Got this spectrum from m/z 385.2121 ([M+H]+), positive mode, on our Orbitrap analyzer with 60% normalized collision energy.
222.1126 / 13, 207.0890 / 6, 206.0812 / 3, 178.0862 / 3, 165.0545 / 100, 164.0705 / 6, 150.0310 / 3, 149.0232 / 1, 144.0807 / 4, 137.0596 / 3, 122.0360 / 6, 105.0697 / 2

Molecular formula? C22H28N2O4
Propose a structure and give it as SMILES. COc1cccc(C(=O)NCCCN2CCOC(c3ccccc3)C2)c1OC
